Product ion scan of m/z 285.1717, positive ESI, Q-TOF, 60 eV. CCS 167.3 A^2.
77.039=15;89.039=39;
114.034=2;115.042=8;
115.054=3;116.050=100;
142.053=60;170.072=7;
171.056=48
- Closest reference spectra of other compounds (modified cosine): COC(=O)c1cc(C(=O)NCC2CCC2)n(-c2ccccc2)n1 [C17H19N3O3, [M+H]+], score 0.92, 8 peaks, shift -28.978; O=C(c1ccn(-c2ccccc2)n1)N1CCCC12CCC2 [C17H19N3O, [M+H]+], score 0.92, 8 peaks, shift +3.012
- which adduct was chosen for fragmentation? [M+H]+
- Give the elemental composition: C16H20N4O
- Assign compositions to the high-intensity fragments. 171.056 C10H7N2O+; 170.072 C10H8N3+; 142.053 C9H6N2+; 77.039 C6H5+
- Is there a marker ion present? 77.039 = phenyl
- Substance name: 2,4-dimethyl-1-(1-phenyl-1H-pyrazole-3-carbonyl)piperazine
- Can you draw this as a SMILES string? CC1CN(C)CCN1C(=O)c1ccn(-c2ccccc2)n1
